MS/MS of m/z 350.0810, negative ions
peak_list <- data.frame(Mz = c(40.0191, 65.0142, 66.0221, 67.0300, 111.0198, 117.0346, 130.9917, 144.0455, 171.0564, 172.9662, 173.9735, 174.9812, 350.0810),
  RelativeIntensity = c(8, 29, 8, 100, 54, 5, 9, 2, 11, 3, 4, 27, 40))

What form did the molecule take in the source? [M-H]-. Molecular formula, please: C15H17N3O5S. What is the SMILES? COc1ccccc1CN(C1CC1)S(=O)(=O)c1[nH]ncc1C(=O)O. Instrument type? Orbitrap ID-X, MSn scans merged into one pseudo-MS2. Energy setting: NCE 20/30/40/60 merged.
